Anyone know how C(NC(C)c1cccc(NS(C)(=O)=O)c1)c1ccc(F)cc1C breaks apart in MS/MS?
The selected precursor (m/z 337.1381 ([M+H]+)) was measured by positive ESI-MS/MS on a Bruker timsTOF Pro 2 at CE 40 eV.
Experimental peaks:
**> 30 %** 118.0657 [C8H8N+], 119.0732 [C8H9N+], 123.0610 [C8H8F+]
**5–30 %** 91.0545 [C7H7+], 103.0544 [C8H7+], 120.0806 [C8H10N+], 198.0586 [C9H12NO2S+]
**≤ 5 %** 77.0388 [C6H5+], 92.0627, 117.0577 [C8H7N+]
CCS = 179.8
